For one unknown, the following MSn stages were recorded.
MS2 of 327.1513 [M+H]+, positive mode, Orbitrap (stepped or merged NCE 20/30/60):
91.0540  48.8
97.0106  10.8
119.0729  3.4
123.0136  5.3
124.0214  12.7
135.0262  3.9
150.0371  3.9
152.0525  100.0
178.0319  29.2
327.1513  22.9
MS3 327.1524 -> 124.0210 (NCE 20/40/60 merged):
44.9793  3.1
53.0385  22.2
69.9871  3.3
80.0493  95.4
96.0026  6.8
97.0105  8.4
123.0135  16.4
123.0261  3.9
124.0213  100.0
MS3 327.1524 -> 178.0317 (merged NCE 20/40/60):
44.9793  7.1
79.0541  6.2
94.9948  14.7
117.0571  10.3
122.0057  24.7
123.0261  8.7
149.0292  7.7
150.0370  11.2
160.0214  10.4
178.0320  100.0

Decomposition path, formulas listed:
C19H23N2OS+ -(C13H17NO)-> C6H6NS+
C19H23N2OS+ -(C10H15N)-> C9H8NOS+
{"formula": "C19H22N2OS", "name": "4-ETHYL-N-(4-PHENYLBUTAN-2-YL)-4H-THIENO[3,2-B]PYRROLE-5-CARBOXAMIDE", "smiles": "CCn1c(C(=O)NC(C)CCc2ccccc2)cc2sccc21"}
